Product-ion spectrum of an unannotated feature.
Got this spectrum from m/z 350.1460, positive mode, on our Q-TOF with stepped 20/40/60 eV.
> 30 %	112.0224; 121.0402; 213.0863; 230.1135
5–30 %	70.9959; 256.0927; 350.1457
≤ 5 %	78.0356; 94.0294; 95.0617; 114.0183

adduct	[M+H]+
precursor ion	C16H21FN5OS+
fragments	256.0927 C11H15FN3OS+, 230.1135 C10H17FN3S+, 213.0863 C10H14FN2S+, 121.0402 C6H5N2O+
formula	C16H20FN5OS
groups	tertiary amine, urea, pyridine, pyrrolidine, thiazole
smiles	Cc1nc(CN2CC(F)CC2CNC(=O)Nc2cccnc2)cs1
